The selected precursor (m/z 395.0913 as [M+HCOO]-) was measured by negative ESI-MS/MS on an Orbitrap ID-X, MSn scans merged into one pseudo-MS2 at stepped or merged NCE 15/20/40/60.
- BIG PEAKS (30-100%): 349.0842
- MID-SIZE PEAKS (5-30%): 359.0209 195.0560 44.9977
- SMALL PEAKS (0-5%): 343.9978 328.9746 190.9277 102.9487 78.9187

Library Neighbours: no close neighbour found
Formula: C19H15ClN4O
Smiles: Nc1n[nH]c2cc(-c3ccc(=O)n(Cc4cccc(Cl)c4)c3)ccc12
